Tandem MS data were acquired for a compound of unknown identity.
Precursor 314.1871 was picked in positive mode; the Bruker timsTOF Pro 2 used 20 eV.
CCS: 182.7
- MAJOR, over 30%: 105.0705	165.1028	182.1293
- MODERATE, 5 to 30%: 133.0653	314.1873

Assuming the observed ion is [M+H]+, M is 314.1871 - 1.0073 = 313.1798 Da.
For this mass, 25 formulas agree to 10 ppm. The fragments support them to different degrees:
C11H23N9S +0.4 ppm, 100%
C18H23N3O2 +2.5 ppm, 100%
C13H24ClN7 +5.3 ppm, 100%
Although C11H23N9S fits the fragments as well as C18H23N3O2 does, the formula is C18H23N3O2 (+2.5 ppm, RDBE 9).
Observed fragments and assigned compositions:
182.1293 C9H16N3O+, loss of C9H8O
165.1028 C9H13N2O+, loss of C9H11NO
133.0653 C9H9O+, loss of C9H15N3O
105.0705 C8H9+, loss of C10H15N3O2
Assign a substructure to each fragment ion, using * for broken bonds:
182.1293 *NC1CCC(c2nc(C)no2)CC1
165.1028 *C1CCC(c2nc(C)no2)CC1
133.0653 *C1COCc2ccccc21
Identity: N-[4-(3-methyl-1,2,4-oxadiazol-5-yl)cyclohexyl]-3,4-dihydro-1H-2-benzopyran-4-amine, C18H23N3O2, structure n1oc(C2CCC(NC3COCc4ccccc43)CC2)nc1C.
